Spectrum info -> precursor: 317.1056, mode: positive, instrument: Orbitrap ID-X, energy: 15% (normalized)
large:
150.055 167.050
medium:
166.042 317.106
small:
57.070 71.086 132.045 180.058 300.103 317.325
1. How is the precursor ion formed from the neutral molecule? [M+H]+
2. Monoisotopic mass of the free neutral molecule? 316.0979
3. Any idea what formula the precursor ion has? C17H18ClN2O2+
4. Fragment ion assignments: 166.042 C9H9ClN+, 150.055 C8H8NO2+
5. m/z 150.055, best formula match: C8H8NO2+
6. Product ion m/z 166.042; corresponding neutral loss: C8H9NO2
7. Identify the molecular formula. C17H17ClN2O2
8. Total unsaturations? 10
9. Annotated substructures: amide; aniline nitrogen; benzene ring; aryl chloride
10. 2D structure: O=C(NO)c1ccc(CN2CCCc3cc(Cl)ccc32)cc1
